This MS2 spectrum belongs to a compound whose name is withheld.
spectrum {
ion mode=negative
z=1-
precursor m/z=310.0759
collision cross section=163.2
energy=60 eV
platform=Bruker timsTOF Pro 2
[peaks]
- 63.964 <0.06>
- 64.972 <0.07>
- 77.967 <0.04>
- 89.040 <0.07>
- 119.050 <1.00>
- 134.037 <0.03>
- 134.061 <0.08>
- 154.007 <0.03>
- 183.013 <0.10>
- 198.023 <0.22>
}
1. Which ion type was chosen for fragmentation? [M-H]-
2. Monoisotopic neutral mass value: 311.0827
3. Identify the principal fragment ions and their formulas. 198.023 C8H8NO3S-, 183.013 C8H7O3S-, 119.050 C8H7O-, 89.040 C7H5-, 77.967 NO2S-, 64.972 HO2S-, 63.964 O2S-
4. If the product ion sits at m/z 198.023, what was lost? C6H8O2
5. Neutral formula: C14H17NO5S
6. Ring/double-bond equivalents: 7
7. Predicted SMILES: OC(=O)C1CCCN(S(=O)(=O)c2cccc3c2OCC3)C1
